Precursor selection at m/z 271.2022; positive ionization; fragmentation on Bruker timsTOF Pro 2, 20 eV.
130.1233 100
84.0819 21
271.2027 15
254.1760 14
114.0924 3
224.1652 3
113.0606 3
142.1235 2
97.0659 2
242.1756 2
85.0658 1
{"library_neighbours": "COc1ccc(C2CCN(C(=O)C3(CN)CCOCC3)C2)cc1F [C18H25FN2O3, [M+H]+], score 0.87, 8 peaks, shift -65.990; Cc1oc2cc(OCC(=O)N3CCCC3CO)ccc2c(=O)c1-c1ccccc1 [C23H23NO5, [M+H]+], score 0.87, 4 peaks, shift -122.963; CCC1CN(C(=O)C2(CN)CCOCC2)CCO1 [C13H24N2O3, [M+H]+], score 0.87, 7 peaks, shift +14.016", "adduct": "[M+H]+", "candidate_formulas": "C14H26N2O3 (+2.1 ppm), C12H23FN6 (-7.0 ppm), C7H23FN8O2 (+7.9 ppm); 4 CHNOPSFCl formulas within 10 ppm", "formula": "C14H26N2O3", "groups": "amide, primary amine, piperidine", "smiles": "CCOC1CCCN(C(=O)C2(CN)CCOCC2)C1", "name": "1-[4-(3-ethoxypiperidine-1-carbonyl)oxan-4-yl]methanamine"}
